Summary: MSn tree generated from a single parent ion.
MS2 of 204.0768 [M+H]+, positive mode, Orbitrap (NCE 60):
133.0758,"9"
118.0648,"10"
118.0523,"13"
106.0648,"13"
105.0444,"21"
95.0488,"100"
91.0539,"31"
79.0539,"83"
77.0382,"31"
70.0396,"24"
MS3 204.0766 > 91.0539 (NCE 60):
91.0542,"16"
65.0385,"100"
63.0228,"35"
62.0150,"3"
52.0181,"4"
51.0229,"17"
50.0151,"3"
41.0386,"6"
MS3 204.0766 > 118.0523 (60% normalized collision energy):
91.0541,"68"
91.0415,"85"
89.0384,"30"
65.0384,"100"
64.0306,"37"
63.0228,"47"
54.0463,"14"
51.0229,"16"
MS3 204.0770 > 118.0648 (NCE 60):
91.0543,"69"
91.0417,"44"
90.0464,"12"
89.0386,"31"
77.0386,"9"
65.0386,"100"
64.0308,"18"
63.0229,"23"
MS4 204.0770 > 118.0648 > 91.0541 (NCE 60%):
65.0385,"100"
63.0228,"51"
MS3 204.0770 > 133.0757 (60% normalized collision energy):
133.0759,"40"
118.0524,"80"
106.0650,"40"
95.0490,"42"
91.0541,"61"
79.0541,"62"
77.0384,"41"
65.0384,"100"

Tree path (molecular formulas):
C10H10N3O2+ -(C3H3N3O2)-> C7H7+
1. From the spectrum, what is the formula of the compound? C10H9N3O2
2. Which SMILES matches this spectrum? Cc1cc(-n2cncn2)ccc1C(=O)O
